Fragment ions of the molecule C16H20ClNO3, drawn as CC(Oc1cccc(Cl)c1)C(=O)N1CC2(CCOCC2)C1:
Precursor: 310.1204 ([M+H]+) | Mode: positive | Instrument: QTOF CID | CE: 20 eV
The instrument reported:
93.0703: 31 "C7H9+"
111.0809: 81 "C7H11O+"
128.1074: 55 "C7H14NO+"
154.1231: 124 "C9H16NO+"
155.0262: 146 "C8H8ClO+"
182.1182: 50 "C10H16NO2+"
183.1260: 621 "C10H17NO2+"
200.0476: 23 "C9H11ClNO2+"
310.1211: 1000 "C16H21ClNO3+"
Ion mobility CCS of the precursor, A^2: 175.5
